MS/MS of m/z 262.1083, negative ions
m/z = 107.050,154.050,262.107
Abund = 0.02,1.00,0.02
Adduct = [M-H]-
Formula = C14H17NO4
Precursor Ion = C14H16NO4-
Groups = carboxylic acid, carbamate, benzene ring, piperidine
Name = (S)-1-N-Cbz-Pipecolinic acid
Smiles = O=C(O)C1CCCCN1C(=O)OCc1ccccc1
Instrument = Orbitrap ID-X
Collision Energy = NCE 20
